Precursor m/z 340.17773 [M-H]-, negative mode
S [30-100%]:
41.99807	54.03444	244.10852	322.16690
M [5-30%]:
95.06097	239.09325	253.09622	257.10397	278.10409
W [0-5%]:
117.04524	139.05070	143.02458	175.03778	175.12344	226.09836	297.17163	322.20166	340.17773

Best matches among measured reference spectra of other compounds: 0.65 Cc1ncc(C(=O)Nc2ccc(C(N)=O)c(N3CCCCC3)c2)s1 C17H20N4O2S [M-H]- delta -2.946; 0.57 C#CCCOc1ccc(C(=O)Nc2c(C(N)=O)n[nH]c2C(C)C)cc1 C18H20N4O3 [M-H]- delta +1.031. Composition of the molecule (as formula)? C18H23N5O2. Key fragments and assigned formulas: 322.16690 C18H20N5O-; 244.10852 C13H14N3O2-; 41.99807 CNO-. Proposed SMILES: Cc1cc(C(=O)Nc2ccc(C(N)=O)c(N3CCCCC3)c2)n(C)n1. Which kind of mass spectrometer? Orbitrap ID-X. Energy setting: 45% (normalized).
